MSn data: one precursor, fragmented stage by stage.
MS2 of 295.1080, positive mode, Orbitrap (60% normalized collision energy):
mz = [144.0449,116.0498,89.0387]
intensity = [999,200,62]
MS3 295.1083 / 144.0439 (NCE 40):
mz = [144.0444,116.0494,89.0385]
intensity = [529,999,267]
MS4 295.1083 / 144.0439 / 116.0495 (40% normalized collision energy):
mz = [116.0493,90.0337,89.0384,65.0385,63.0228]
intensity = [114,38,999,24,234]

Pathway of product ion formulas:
C17H15N2O3+, minus C8H9NO2 gives C9H6NO+, minus CO gives C8H6N+
Q: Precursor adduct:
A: [M+H]+
Q: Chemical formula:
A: C17H14N2O3
Q: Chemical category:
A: Benzenoids / Benzene and substituted derivatives
Q: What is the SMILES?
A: COC(=O)c1ccccc1NC(=O)c1c[nH]c2ccccc12
Q: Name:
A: Cephalandole B
